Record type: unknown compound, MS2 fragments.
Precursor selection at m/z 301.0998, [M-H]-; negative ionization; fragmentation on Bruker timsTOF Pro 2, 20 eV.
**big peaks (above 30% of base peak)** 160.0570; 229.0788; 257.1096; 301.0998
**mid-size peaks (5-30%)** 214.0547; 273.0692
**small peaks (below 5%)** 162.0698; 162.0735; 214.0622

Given [M-H]-, one obtains M = 301.0998 + 1.0073 = 302.1071 Da.
Mass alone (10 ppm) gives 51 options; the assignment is C16H15FN2O3, error +1.3 ppm, RDBE 10.
Fragment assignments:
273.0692 C14H10FN2O3-, loss of ethylene (C2H4)
257.1096 C15H14FN2O-, loss of carbon dioxide (CO2)
229.0788 C13H10FN2O-, loss of C3H4O2
214.0547 C12H7FN2O-, loss of C4H7O2
160.0570 C10H7FN-, loss of C6H7NO3
Which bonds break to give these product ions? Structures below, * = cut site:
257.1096 *C1(NC(=O)c2cc3ccc(F)cc3nc2C)CCC1
160.0570 *c1cc2ccc(F)cc2nc1C
Our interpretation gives 1-(7-fluoro-2-methylquinoline-3-amido)cyclobutane-1-carboxylic acid (C16H15FN2O3): Cc1nc2cc(F)ccc2cc1C(=O)NC1(C(=O)O)CCC1
